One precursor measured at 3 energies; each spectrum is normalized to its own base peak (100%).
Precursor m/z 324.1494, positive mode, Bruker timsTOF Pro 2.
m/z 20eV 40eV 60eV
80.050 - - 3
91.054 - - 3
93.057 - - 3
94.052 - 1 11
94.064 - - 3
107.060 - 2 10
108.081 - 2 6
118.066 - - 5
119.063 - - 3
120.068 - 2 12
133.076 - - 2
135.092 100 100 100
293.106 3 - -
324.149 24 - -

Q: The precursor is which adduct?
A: [M+H]+
Q: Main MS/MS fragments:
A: 135.092 C8H11N2+; 120.068 C7H8N2+; 107.060 C6H7N2+; 94.052 C5H6N2+
Q: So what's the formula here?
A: C14H21N5O2S
Q: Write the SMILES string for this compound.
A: N(C)(Cc1cn2c(n1)CCCC2)S(=O)(=O)c1cn(C)c(C)n1
